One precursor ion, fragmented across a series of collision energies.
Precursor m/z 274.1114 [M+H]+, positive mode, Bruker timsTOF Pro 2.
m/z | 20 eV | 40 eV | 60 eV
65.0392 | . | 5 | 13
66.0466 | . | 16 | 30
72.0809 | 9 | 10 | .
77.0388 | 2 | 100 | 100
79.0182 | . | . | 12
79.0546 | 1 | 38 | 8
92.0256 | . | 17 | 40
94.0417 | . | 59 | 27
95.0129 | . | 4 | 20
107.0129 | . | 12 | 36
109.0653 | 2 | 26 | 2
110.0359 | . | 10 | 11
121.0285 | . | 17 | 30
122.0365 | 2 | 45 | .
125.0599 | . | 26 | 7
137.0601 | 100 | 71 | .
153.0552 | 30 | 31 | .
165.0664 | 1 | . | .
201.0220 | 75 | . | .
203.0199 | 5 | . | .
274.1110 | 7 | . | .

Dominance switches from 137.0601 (C8H9O2+) to 77.0388 (C6H5+) across the collision energy range.
Q: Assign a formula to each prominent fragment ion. 201.0220 C8H9O4S+, 137.0601 C8H9O2+, 125.0599 C7H9O2+, 122.0365 C7H6O2+, 121.0285 C7H5O2+, 109.0653 C7H9O+, 94.0417 C6H6O+, 92.0256 C6H4O+. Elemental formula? C12H19NO4S. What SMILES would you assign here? CCN(CC)S(=O)(=O)c1ccc(OC)c(OC)c1.
